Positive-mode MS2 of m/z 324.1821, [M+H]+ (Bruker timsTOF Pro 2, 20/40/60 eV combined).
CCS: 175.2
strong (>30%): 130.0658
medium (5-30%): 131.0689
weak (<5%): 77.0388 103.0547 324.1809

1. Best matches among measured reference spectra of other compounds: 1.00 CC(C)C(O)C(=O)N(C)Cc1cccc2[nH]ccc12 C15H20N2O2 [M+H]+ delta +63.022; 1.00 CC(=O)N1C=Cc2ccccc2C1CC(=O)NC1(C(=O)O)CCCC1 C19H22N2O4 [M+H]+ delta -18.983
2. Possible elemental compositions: C18H21N5O (+0.7 ppm), C18H29NS2 (+2.1 ppm), C16H26N3O2P (-4.5 ppm), C13H21F4N5 (+4.7 ppm), C15H27F2NO2S (+5.5 ppm); 22 CHNOPSFCl formulas within 10 ppm
3. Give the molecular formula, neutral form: C18H21N5O
4. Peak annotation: 130.0658 C9H8N+
5. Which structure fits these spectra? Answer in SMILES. NC(=O)c1cnn2c1CC(CNCc1cccc3[nH]ccc13)CC2
